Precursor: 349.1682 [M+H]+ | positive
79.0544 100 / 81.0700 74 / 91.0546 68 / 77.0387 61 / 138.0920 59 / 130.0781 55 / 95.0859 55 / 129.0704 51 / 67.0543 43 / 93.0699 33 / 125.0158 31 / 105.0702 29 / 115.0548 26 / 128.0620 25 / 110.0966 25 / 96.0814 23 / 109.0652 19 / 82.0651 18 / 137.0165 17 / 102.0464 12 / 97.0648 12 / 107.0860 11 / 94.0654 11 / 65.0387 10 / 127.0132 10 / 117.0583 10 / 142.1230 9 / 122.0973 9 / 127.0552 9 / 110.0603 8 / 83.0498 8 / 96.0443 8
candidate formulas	C19H25ClN2O2 (+1.3 ppm), C11H23F3N4O5 (-3.2 ppm), C14H27F3O4S (+7.8 ppm), C16H26ClF5 (-9.8 ppm); 57 CHNOPSFCl formulas within 10 ppm
formula	C19H25ClN2O2
smiles	O=C(NCC1(c2cccc(Cl)c2)CC1)N1CCC2(CCOCC2)C1
instrument	Bruker timsTOF Pro 2
collision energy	60 eV
ccs	183.3
